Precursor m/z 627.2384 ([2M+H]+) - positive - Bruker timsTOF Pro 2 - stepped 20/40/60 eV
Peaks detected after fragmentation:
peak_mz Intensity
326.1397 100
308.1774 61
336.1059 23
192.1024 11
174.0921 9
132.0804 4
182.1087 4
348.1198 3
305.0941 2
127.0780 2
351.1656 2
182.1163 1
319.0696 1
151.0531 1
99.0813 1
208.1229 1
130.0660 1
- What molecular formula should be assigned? C15H20FNO3S
- Anyone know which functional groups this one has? amide, sulfone, benzene ring, aryl fluoride
- Which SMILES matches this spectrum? c1(C)cc(F)cc(C)c1C(=O)NCC1CCCCS1(=O)=O
